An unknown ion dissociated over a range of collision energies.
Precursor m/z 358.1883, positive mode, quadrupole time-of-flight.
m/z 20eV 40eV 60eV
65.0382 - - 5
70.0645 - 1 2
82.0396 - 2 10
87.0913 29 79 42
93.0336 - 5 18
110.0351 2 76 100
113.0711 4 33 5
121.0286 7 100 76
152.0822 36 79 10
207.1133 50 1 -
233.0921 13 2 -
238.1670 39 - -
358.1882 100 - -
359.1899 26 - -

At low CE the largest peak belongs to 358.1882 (C18H24N5O3+); by high CE, 110.0351 (C4H4N3O+) is largest.
adduct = [M+H]+
formula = C18H23N5O3
name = 4-(2-hydroxybenzoyl)-N-[1-(propan-2-yl)-1H-pyrazol-3-yl]piperazine-1-carboxamide
smiles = CC(C)n1ccc(NC(=O)N2CCN(C(=O)c3ccccc3O)CC2)n1
